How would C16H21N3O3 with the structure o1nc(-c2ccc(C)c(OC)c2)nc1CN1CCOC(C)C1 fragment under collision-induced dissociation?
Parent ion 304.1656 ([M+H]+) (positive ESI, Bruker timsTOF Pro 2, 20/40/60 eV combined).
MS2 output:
114.092 (100, C6H12NO+), 84.081 (6, C5H10N+), 96.082 (4, C6H10N+), 70.066 (3, C4H8N+), 99.069 (2, C5H9NO+)
CCS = 180.2
